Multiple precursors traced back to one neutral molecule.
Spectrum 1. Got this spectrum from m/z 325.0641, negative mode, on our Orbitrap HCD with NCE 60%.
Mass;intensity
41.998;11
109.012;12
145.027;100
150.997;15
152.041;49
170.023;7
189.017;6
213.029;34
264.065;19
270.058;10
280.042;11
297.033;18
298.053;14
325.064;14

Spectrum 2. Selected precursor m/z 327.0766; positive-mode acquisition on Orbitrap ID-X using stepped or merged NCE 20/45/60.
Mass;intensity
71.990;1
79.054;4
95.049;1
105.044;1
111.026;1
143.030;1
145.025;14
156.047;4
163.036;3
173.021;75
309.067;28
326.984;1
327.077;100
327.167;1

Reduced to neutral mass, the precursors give 326.0714 from 325.0641 as [M-H]-, 326.0693 from 327.0766 as [M+H]+.
Q: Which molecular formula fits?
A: C15H13F3N2OS
Q: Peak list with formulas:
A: from the [M-H]- precursor, 298.053 C14H11F3NOS-, 297.033 C13H8F3N2OS-, 152.041 C7H8N2S-, 150.997 C6H3N2OS-, 145.027 C7H4F3-
Q: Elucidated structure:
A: O=C(Nc1nc2c(s1)CCCC2)c1cccc(C(F)(F)F)c1
